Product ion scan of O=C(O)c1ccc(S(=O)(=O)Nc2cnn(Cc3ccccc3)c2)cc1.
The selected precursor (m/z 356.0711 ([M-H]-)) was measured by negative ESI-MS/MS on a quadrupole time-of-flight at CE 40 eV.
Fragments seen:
BEGIN PEAKS
231.0494 = 27
221.0270 = 26
184.9915 = 6
183.0811 = 4
167.0869 = 24
141.0018 = 100
139.9941 = 8
137.0246 = 5
93.0351 = 3
81.0341 = 5
77.0403 = 6
END PEAKS
Ion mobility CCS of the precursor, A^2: 176.1
